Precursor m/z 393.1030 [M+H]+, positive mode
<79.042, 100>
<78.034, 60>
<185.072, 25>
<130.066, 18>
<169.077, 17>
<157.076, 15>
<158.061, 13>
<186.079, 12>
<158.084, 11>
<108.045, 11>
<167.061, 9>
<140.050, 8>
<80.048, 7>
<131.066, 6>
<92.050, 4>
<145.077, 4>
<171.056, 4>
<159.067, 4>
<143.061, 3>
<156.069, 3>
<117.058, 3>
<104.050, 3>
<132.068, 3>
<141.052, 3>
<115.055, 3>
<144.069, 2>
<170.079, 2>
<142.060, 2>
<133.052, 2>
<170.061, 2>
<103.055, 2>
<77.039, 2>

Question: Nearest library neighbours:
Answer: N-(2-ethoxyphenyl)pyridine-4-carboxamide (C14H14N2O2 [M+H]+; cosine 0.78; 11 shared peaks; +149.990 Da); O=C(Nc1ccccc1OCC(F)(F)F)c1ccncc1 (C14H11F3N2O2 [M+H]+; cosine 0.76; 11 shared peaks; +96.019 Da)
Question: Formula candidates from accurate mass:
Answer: C15H24Cl2F2O5 (-3.0 ppm), C20H16N4O3S (+3.6 ppm), C13H27ClFN2O2PS2 (+8.4 ppm); 185 CHNOPSFCl formulas within 10 ppm
Question: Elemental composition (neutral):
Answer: C20H16N4O3S
Question: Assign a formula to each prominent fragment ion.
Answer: 185.072 C11H9N2O+, 79.042 C5H5N+, 78.034 C5H4N+
Question: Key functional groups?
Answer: aniline nitrogen, sulfonamide, benzene ring, pyridine, pyrazole
Question: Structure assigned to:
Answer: 1-phenyl-N-[4-(pyridin-2-yloxy)phenyl]-1H-pyrazole-4-sulfonamide
Question: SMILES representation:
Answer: O=S(=O)(Nc1ccc(Oc2ccccn2)cc1)c1cnn(-c2ccccc2)c1
Question: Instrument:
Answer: Bruker timsTOF Pro 2
Question: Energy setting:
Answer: 60 eV
